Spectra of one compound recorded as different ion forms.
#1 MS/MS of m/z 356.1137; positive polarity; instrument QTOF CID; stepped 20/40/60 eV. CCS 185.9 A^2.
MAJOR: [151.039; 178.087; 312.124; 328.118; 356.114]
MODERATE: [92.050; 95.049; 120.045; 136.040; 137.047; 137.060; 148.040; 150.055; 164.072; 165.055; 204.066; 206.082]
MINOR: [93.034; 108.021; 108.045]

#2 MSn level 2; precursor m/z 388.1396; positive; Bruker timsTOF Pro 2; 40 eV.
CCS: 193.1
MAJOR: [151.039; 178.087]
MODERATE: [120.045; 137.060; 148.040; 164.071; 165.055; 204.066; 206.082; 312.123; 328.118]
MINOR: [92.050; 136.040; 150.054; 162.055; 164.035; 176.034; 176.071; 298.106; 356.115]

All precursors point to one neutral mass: 387.1326 from 356.1137 as [M+H-CH3OH]+; 387.1323 from 388.1396 as [M+H]+.
{"formula": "C20H21NO7", "fragments": "from the [M+H-CH3OH]+ precursor, 328.118 C18H18NO5+; 312.124 C18H18NO4+; 178.087 C10H12NO2+; 151.039 C8H7O3+; 92.050 C6H6N+", "smiles": "COC(=O)c1ccc(OC)cc1OCC(=O)Nc1ccc2c(c1)OCCCO2"}
